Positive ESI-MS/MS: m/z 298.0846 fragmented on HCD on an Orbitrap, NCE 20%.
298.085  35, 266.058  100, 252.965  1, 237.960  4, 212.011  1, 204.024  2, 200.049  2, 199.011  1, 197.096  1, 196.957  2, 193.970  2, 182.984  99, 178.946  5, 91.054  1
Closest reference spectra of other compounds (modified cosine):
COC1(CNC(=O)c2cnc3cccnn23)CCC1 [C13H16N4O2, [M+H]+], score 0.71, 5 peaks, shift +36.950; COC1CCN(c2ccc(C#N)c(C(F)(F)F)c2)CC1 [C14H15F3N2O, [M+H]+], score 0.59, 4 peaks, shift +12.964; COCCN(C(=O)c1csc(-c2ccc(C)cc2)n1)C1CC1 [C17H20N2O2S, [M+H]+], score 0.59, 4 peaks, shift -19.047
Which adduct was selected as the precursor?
[M+H]+
Composition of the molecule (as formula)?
C14H16ClNO4
Key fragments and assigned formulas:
266.058 C13H13ClNO3+, 182.984 C8H4ClO3+
Structure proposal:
COC1CCN(C(=O)c2ccc(C(=O)O)cc2Cl)CC1
